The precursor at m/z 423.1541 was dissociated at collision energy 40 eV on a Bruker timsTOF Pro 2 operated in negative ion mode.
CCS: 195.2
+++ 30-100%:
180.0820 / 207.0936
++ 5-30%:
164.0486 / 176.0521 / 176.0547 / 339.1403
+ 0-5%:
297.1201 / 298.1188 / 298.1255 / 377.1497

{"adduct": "[M+HCOO]-", "neutral_mass": "378.1555", "formula": "C20H21F3N2O2", "smiles": "Cc1ccc(CNC(=O)CN2CC(O)CC2c2cc(F)ccc2F)cc1F"}
